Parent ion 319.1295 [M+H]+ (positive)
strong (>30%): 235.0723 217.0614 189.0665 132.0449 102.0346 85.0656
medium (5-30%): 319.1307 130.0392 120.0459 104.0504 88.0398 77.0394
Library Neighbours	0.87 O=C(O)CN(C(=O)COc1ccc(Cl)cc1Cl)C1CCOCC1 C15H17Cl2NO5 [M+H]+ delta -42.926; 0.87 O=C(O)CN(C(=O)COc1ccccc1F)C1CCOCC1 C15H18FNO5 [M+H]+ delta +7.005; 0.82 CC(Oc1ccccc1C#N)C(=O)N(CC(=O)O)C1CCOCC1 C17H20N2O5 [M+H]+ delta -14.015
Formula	C16H18N2O5
Fragments	235.0723 C11H11N2O4+; 189.0665 C10H9N2O2+; 102.0346 C7H4N+
Smiles	N#Cc1ccc(OCC(=O)N(CC(=O)O)C2CCOCC2)cc1
Instrument	Bruker timsTOF Pro 2
Collision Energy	20/40/60 eV combined
Ccs	180.8
